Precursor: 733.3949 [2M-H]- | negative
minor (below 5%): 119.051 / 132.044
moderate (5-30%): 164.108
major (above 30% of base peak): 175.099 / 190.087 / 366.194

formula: C20H25N5O2
rdbe: 11
name: 1-[4-(4-hydroxyphenyl)butan-2-yl]-3-[1-(propan-2-yl)-1H-pyrazolo[3,4-b]pyridin-5-yl]urea
smiles: CC(CCc1ccc(O)cc1)NC(=O)Nc1cnc2c(cnn2C(C)C)c1
instrument: Bruker timsTOF Pro 2
collision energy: 20/40/60 eV combined
ccs: 273.3
